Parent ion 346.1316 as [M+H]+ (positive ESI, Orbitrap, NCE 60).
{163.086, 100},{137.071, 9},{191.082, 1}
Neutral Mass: 345.1244
Formula: C18H20ClN3O2
Precursor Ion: C18H21ClN3O2+
Fragments: 163.086 C9H11N2O+; 137.071 C7H9N2O+
Rdbe: 10
Groups: amide, benzene ring, aryl chloride
Smiles: O=c1cc2c(nn1C(C)C(=O)NCCc1ccc(Cl)cc1)CCC2
